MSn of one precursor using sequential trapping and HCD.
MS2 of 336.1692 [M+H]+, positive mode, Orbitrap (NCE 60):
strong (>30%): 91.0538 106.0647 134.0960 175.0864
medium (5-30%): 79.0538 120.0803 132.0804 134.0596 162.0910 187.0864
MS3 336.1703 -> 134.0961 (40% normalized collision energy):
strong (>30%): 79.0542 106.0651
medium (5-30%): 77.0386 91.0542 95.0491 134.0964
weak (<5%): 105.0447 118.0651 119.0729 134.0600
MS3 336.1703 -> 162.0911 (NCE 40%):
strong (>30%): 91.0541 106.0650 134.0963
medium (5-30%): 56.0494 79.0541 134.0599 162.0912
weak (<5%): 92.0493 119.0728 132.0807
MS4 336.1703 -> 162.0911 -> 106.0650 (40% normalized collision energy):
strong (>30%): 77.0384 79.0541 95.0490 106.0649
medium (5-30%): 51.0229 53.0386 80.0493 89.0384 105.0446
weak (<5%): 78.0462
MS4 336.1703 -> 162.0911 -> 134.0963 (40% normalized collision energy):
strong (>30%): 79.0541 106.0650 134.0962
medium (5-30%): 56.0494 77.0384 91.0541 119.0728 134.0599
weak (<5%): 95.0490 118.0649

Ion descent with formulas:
C20H22N3O2+ -(C11H10N2O2)-> C9H12N+
C20H22N3O2+ -(C10H10N2O)-> C10H12NO+ -(C3H4O)-> C7H8N+
C20H22N3O2+ -(C10H10N2O)-> C10H12NO+ -(CO)-> C9H12N+
Give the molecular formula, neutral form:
C20H21N3O2
Proposed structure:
CCc1nc(OCC(=O)N(CC)c2ccccc2)c2ccccc2n1
